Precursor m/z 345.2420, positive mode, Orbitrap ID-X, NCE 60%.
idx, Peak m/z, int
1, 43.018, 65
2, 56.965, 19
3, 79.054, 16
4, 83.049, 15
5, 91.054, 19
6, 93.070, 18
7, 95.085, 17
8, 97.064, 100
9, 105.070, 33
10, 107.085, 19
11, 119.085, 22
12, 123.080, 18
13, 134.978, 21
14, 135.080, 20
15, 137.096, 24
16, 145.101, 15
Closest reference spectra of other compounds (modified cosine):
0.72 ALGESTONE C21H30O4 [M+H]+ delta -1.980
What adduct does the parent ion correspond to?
[M+H]+
Best-fit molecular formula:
C22H32O3
Fragment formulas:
137.096 C9H13O+, 135.080 C9H11O+, 119.085 C9H11+, 107.085 C8H11+, 105.070 C8H9+, 97.064 C6H9O+, 91.054 C7H7+, 43.018 C2H3O+
Predicted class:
Lipids and lipid-like molecules > Steroids and steroid derivatives > Pregnane steroids
Elucidated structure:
CC(=O)C1CCC2C3CC(C)C4=CC(=O)CCC4(C)C3C(O)CC12C
Common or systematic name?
medrysone
